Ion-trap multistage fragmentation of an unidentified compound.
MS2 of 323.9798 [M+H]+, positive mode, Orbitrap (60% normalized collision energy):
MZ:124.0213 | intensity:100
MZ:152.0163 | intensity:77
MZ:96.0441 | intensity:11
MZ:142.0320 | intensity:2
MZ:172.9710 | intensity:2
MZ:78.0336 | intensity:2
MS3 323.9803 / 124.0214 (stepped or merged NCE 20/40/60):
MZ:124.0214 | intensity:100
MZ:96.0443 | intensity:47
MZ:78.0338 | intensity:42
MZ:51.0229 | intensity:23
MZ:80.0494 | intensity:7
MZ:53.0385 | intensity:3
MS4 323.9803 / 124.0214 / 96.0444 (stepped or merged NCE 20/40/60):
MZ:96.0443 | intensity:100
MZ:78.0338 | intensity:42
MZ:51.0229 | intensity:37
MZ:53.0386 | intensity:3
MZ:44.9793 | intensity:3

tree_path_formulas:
C12H11BrN3OS+, minus C6H5BrN2O gives C6H6NS+
Which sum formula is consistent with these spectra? C12H10BrN3OS. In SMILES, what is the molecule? O=C(CSc1ccccn1)Nc1ccc(Br)cn1.
